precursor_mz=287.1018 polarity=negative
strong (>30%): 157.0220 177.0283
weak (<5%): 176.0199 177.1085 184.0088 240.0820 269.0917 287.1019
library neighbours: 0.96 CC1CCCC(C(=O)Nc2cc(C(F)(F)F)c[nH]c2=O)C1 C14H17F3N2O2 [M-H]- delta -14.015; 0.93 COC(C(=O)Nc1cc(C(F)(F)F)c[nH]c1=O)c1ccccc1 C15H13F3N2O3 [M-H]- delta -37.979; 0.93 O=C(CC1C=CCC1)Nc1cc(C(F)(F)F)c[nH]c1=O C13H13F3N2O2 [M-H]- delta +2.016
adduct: [M-H]-
neutral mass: 288.1086
candidate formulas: C13H15F3N2O2 (+1.8 ppm), C10H16N4O6 (+7.3 ppm), C15H22ClFS (-8.3 ppm), C8H16N8O2S (-9.1 ppm); 33 CHNOPSFCl formulas within 10 ppm
formula: C13H15F3N2O2
rdbe: 6
groups: amide; pyridine; trifluoromethyl
smiles: C1CCCC(C(=O)Nc2cc(C(F)(F)F)c[nH]c2=O)C1
instrument: Bruker timsTOF Pro 2
collision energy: 40 eV
ccs: 166.6
